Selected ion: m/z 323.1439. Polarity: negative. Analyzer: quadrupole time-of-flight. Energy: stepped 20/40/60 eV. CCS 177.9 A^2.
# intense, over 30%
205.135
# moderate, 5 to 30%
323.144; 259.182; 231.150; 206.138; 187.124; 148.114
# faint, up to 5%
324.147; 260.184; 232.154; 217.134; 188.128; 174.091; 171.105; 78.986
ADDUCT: [M-H]-
FORMULA: C16H24N2O3S
SMILES: Cc1cccc(C(C)C)c1NC(=O)CN1CCS(=O)(=O)CC1
